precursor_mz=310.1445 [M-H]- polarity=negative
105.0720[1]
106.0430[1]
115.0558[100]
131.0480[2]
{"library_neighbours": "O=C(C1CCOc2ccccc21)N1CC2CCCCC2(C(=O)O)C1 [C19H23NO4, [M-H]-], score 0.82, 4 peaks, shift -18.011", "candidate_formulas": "C19H21NO3 (-1.2 ppm), C12H18FN7O2 (+3.8 ppm), C17H18FN5 (-9.2 ppm); 30 CHNOPSFCl formulas within 10 ppm", "formula": "C19H21NO3", "rdbe": "10", "groups": "amide; phenol; alcohol; benzene ring", "smiles": "O=C(NCCCc1ccc(O)cc1)C1(O)Cc2ccccc2C1", "instrument": "Bruker timsTOF Pro 2", "collision_energy": "60 eV", "ccs": "174.2"}
